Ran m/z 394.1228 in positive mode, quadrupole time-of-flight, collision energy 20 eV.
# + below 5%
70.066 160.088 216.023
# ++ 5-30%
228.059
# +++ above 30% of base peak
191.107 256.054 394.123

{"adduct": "[M+H]+", "fragments": "256.054 C12H12ClFNO2+, 228.059 C11H12ClFNO+, 70.066 C4H8N+", "formula": "C20H21ClFNO4", "smiles": "COc1ccc(C2CCCN2C(=O)COc2ccc(F)cc2Cl)cc1OC"}
